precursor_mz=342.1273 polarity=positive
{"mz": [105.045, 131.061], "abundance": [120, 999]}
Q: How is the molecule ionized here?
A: [M+H]+
Q: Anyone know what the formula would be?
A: C18H19N3O2S
Q: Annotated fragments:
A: 131.061 C8H7N2+
Q: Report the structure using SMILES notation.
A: CSC(C)C(=O)Nc1cccc(OCc2cn3ccccc3n2)c1
Q: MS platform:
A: Bruker timsTOF Pro 2
Q: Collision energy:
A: 40 eV
Q: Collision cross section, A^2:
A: 179.1
